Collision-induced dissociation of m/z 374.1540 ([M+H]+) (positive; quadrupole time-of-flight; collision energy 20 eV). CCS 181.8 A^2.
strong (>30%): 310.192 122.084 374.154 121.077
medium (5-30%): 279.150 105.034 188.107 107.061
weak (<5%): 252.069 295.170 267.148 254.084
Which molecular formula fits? C19H23N3O3S. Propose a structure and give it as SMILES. CN(Cc1ccncc1)S(=O)(=O)C1CCCN(C(=O)c2ccccc2)C1.
